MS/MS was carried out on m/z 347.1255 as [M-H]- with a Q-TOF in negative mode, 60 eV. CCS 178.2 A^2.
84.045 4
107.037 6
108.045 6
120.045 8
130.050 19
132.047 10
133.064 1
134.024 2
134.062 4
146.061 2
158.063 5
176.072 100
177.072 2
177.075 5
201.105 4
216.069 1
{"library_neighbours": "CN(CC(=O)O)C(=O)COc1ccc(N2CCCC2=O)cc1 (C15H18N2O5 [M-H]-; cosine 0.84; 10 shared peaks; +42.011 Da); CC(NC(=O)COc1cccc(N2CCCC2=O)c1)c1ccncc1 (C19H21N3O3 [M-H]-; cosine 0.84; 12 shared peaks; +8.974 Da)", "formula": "C17H20N2O6", "fragments": "176.072 C10H10NO2-; 158.063 C10H8NO-; 134.062 C8H8NO-; 132.047 C8H6NO-; 130.050 C5H8NO3-; 120.045 C7H6NO-; 108.045 C6H6NO-; 107.037 C6H5NO-", "groups": "carboxylic acid, amide, lactam, benzene ring, morpholine", "smiles": "O=C(O)C1CN(C(=O)COc2cccc(N3CCCC3=O)c2)CCO1"}
